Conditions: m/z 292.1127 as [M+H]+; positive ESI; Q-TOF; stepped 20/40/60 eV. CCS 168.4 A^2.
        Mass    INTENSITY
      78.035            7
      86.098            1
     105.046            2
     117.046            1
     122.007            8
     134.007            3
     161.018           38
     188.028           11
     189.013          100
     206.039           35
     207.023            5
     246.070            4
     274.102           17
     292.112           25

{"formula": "C14H17N3O2S", "smiles": "CCC(CCO)NC(=O)c1csc(-c2ccccn2)n1"}
